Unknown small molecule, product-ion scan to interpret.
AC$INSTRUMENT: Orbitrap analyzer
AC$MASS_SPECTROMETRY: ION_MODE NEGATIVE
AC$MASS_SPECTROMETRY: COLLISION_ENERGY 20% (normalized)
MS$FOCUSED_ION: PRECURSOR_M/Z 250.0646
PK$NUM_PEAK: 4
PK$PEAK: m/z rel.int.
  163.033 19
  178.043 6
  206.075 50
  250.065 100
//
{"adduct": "[M-H]-", "fragments": "206.075 C10H12N3S-, 178.043 C8H8N3S-, 163.033 C8H7N2S-", "neutral_losses": "CO2 (carbon dioxide) to 206.075", "formula": "C11H13N3O2S", "groups": "carboxylic acid; thiophene; pyrimidine", "smiles": "Cc1sc2ncnc(NC(C)C(=O)O)c2c1C"}
